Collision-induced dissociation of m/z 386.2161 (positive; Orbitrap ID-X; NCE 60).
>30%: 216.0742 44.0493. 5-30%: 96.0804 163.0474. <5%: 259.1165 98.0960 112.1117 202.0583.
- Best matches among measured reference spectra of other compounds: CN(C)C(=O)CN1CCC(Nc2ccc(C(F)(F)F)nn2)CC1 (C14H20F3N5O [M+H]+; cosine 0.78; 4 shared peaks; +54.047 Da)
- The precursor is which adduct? [M+H]+
- Possible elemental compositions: C18H26F3N5O (-0.3 ppm), C13H32N5O6P (-0.5 ppm), C13H29F2N7O2S (+4.3 ppm); 26 CHNOPSFCl formulas within 5 ppm
- Which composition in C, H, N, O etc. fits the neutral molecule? C18H26F3N5O
- Predicted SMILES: c1c(NC2CCN(CC(=O)N3CCCCCC3)CC2)ncnc1C(F)(F)F
